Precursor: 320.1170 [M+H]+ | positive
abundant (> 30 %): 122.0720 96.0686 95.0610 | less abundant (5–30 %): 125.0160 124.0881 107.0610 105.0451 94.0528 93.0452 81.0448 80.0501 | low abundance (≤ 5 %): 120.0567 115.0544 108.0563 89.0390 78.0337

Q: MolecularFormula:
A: C16H18ClN3O2
Q: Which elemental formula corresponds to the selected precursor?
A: C16H19ClN3O2+
Q: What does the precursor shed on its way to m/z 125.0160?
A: C9H13N3O2
Q: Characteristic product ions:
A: 125.0160 = chlorobenzyl
Q: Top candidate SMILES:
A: Cc1cc(Cl)ccc1OC(C)C(=O)N1CCc2[nH]ncc2C1
Q: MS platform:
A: Bruker timsTOF Pro 2
Q: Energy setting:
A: 60 eV
Q: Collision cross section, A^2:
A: 169.7
